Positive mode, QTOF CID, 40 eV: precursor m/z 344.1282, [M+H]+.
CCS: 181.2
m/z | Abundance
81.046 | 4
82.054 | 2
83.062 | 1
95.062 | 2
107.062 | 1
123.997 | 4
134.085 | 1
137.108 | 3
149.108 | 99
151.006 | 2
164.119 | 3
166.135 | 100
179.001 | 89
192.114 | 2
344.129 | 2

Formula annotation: C17H18ClN5O. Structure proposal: O=C(c1n[nH]c2ccc(Cl)cc12)N1CCC(Cc2ncc[nH]2)CC1.
